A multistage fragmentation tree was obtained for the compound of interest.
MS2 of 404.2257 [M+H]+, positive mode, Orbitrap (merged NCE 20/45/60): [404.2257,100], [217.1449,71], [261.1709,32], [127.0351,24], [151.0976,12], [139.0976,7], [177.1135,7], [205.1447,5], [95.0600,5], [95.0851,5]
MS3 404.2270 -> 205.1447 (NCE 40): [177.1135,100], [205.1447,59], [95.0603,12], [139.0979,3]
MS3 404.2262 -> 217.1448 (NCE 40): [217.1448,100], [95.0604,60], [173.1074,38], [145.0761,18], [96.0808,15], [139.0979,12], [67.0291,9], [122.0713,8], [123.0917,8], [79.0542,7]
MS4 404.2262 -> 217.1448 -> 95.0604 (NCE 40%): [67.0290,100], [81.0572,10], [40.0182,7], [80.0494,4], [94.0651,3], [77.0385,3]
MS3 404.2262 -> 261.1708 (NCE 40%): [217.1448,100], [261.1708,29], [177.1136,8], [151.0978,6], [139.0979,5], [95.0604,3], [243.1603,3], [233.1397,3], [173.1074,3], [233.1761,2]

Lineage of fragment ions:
C21H28F2N5O+ -(C10H11F2NO)-> C11H17N4+
C21H28F2N5O+ -(C9H11F2NO)-> C12H17N4+
C21H28F2N5O+ -(C7H7F2N)-> C14H21N4O+
Which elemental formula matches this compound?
C21H27F2N5O
Enter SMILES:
CCNc1cc(N2CCCC(CCC(=O)NCc3cc(F)cc(F)c3)C2)ncn1
